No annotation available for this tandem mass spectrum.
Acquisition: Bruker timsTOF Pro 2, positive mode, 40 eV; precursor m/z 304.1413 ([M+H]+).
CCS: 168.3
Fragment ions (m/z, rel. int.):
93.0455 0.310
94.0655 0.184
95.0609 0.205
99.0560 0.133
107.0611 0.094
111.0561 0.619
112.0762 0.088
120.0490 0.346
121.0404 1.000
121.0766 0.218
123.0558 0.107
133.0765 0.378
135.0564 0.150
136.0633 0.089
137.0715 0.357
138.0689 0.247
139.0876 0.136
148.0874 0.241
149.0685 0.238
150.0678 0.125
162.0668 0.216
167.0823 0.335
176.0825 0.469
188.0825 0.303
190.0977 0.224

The [M+H]+ assignment implies a neutral mass of 304.1413 - 1.0073 = 303.1340 Da.
Tolerance 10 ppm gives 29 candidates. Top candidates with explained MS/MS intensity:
C14H17N5O3 +2.9 ppm, 95%
C9H18ClN9O +5.7 ppm, 78%
C11H21N5O3S -8.2 ppm, 82%
C9H15F2N9O -9.0 ppm, 83%
Flag: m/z 167.0823 has no C9H15F2N9O-derived formula; C14H17N5O3 gives C8H11N2O2+.
Top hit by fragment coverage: C14H17N5O3 [+2.9 ppm, RDBE 9]
Product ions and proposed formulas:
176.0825 C9H10N3O+, loss of C5H8N2O2
137.0715 C7H9N2O+, loss of C7H9N3O2
133.0765 C8H9N2+, loss of C6H9N3O3
121.0404 C6H5N2O+, loss of C8H13N3O2
111.0561 C5H7N2O+, loss of C9H11N3O2
Fragment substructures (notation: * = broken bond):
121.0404 *C(=O)c1ccc(C)nn1
111.0561 *C(*)Oc1cnn(C)c1
Output: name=6-methyl-N-[(3S,4S)-4-[(1-methyl-1H-pyrazol-4-yl)oxy]oxolan-3-yl]pyridazine-3-carboxamide; formula=C14H17N5O3; smiles=Cc1ccc(C(=O)NC2COCC2Oc2cnn(C)c2)nn1
